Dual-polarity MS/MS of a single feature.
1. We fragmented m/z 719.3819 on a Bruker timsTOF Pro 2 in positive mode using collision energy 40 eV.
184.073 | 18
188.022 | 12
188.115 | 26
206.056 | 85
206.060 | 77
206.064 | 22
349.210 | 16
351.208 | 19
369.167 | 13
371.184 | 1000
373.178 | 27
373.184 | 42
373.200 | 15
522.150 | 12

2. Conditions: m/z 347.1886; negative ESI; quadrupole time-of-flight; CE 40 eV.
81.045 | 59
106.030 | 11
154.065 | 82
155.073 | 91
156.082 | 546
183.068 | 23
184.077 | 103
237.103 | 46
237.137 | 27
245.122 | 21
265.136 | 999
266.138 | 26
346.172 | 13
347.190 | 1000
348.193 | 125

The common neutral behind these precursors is 348.1963 from 719.3819 as [2M+Na]+; 348.1959 from 347.1886 as [M-H]-.
{"formula": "C21H24N4O", "fragments": "from the [M-H]- precursor, 265.136 C17H17N2O-; 184.077 C12H10NO-; 156.082 C11H10N-; 155.073 C11H9N-; 154.065 C11H8N-", "smiles": "Cn1nccc1C1CCCCN1C(=O)c1ccc(Cc2ccccc2)[nH]1"}
